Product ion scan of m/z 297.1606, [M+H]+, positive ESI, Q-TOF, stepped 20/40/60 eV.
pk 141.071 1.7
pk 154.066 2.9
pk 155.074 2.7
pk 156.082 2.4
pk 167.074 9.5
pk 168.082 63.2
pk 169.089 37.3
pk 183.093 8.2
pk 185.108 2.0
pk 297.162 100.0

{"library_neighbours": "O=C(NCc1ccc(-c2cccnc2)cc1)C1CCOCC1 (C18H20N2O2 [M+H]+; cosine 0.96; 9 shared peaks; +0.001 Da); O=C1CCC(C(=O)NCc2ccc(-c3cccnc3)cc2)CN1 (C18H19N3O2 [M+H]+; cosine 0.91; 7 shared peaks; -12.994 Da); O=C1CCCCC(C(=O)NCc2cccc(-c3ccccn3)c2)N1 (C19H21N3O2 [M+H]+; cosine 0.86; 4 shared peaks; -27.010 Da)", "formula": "C18H20N2O2", "smiles": "O=C(NCc1ccc(-c2cccnc2)cc1)C1CCCOC1"}
